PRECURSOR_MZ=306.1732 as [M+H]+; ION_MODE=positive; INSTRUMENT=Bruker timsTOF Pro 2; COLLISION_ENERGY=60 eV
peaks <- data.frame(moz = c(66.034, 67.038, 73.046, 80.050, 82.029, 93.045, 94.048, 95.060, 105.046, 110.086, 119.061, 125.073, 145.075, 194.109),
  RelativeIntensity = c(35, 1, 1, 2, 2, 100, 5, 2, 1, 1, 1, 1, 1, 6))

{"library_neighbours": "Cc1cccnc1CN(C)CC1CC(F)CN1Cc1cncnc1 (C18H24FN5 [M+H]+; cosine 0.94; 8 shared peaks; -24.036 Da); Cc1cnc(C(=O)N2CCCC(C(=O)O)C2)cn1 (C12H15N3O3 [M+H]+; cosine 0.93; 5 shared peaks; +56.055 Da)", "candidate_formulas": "C17H24ClN3 (+0.2 ppm), C15H20FN5O (+2.4 ppm), C13H25FN3O2P (-3.0 ppm), C15H28FNS2 (+3.9 ppm), C10H20F5N5 (+6.7 ppm); 16 CHNOPSFCl formulas within 10 ppm", "formula": "C15H20FN5O", "rdbe": "8", "smiles": "CN(Cc1ccon1)CC1CC(F)CN1Cc1cncnc1", "name": "{[(2S,4S)-4-fluoro-1-[(pyrimidin-5-yl)methyl]pyrrolidin-2-yl]methyl}(methyl)[(1,2-oxazol-3-yl)methyl]amine"}
